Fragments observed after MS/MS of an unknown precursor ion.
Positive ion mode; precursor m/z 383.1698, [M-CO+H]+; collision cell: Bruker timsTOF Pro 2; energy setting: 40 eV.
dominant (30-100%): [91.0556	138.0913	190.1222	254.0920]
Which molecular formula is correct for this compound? C19H21F3N4O3
Functional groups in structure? methoxy; tertiary amine; nitrile; benzene ring; piperidine; trifluoromethyl
In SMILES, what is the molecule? COC1(c2nc(CC(F)(F)F)no2)CCN(CCOc2cccc(C#N)c2)CC1
